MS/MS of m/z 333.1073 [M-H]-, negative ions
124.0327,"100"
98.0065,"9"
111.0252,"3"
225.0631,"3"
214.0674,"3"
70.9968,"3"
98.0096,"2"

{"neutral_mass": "334.1151", "candidate_formulas": "C17H19FN2O2S (-1.6 ppm), C12H17ClF2N6O (+7.6 ppm), C9H24ClFN6S2 (-9.2 ppm); 73 CHNOPSFCl formulas within 10 ppm", "formula": "C17H19FN2O2S", "fragments": "124.0327 C7H5FO-, 111.0252 C6H4FO-, 98.0065 C4H4NS-", "smiles": "COc1ccc(CC(=O)NC(c2nc(C)cs2)C2CC2)cc1F", "name": "N-[cyclopropyl(4-methyl-1,3-thiazol-2-yl)methyl]-2-(3-fluoro-4-methoxyphenyl)acetamide", "instrument": "Bruker timsTOF Pro 2", "collision_energy": "60 eV", "ccs": "182.5"}
